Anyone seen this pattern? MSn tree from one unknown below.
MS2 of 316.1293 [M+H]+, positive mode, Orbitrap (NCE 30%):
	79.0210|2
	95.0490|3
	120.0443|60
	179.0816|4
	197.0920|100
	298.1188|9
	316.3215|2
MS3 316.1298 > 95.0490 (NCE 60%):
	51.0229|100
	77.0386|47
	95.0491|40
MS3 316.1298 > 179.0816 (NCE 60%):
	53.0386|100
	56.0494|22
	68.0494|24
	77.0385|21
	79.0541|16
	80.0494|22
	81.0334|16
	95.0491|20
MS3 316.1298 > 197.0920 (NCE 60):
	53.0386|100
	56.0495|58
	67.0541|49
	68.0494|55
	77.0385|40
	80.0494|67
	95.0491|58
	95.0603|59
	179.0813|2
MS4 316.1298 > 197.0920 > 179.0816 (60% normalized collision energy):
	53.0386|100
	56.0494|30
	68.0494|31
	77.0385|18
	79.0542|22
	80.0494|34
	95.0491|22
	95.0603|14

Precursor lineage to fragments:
C16H18N3O4+ -(C10H11N3O3)-> C6H7O+
C16H18N3O4+ -(C7H7NO2)-> C9H11N2O2+
Q: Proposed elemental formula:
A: C16H17N3O4
Q: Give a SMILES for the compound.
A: CCc1n[nH]c(=O)c(C(=O)Nc2ccc(C(=O)O)cc2)c1CC
Q: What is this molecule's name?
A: 4-(5,6-diethyl-3-oxo-2,3-dihydropyridazine-4-amido)benzoic acid
